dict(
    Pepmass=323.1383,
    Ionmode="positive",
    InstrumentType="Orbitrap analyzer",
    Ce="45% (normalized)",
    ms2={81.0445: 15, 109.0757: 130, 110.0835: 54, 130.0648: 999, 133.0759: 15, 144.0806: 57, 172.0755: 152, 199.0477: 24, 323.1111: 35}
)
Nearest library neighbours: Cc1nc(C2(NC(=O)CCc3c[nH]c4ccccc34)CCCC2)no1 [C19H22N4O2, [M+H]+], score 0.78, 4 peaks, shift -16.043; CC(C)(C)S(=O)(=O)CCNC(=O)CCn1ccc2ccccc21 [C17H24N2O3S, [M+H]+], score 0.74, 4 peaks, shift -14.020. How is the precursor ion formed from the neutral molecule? [M+H]+. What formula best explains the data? C19H18N2O3.
